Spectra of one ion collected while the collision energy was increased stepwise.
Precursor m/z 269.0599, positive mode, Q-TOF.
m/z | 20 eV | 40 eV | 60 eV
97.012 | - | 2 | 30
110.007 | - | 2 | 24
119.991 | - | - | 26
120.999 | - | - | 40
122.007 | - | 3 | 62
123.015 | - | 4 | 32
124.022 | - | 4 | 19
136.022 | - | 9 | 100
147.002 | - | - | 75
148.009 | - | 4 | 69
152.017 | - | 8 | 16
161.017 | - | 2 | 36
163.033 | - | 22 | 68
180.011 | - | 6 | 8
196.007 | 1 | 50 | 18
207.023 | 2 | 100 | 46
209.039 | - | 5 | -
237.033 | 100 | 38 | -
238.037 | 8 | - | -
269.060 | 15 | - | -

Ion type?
[M+H]+
Formula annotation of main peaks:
237.033 C10H9N2O3S+, 207.023 C9H7N2O2S+, 163.033 C8H7N2S+, 161.017 C8H5N2S+, 148.009 C7H4N2S+, 147.002 C7H3N2S+
So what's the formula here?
C11H12N2O4S
Which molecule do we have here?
4-methoxy-2-(methoxymethyl)-5-methylthieno[2,3-d]pyrimidine-6-carboxylic acid
Proposed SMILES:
O(C)c1nc(COC)nc2sc(C(=O)O)c(C)c12
